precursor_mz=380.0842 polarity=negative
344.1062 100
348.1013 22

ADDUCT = [M+Cl]-
NEUTRAL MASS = 345.1147
FORMULA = C17H19N3O3S
SMILES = Cc1ccc(S(=O)(=O)NCCn2cc(-c3ccco3)cn2)cc1C
INSTRUMENT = Orbitrap ID-X
COLLISION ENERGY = NCE 15%
